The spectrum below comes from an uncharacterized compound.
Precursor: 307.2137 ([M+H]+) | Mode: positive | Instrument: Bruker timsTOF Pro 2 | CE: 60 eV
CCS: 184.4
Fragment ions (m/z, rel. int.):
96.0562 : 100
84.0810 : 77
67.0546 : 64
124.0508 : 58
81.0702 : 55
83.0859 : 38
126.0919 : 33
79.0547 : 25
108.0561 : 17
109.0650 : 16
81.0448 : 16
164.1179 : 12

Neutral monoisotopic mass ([M+H]+): 307.2137 - 1.0073 = 306.2064 Da
For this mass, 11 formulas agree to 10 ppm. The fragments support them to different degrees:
C9H26N10S +0.5 ppm, 83%
C14H31N2O3P -2.6 ppm, 89%
C16H26N4O2 +2.8 ppm, 100%
Selected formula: C16H26N4O2 (error +2.8 ppm, RDBE 6).
Subformula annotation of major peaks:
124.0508 C5H6N3O+, loss of C11H21NO
96.0562 C4H6N3+, loss of C12H21NO2
84.0810 C5H10N+, loss of C11H17N3O2
81.0702 C6H9+, loss of C10H18N4O2
67.0546 C5H7+, loss of C11H20N4O2
Fragment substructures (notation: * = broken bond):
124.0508 *C(=O)Nc1cnn(C)c1
96.0562 *Nc1cnn(C)c1
81.0702 *CC1(*)CCCC1
67.0546 *C1(*)CCCC1
Candidate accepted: O=C(Nc1cnn(C)c1)C1(CC(=O)NC(C)(C)C)CCCC1, C16H26N4O2.
Positional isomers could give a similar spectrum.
